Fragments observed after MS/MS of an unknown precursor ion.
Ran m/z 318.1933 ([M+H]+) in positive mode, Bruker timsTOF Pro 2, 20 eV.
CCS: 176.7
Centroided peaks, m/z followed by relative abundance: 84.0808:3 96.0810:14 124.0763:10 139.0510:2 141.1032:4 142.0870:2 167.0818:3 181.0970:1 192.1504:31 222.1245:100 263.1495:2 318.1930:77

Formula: C16H23N5O2
Smiles: Cc1cc(NC(=O)CN2CCCC2Cn2nc(C)cc2C)on1
Name: 2-{2-[(3,5-dimethyl-1H-pyrazol-1-yl)methyl]pyrrolidin-1-yl}-N-(3-methyl-1,2-oxazol-5-yl)acetamide
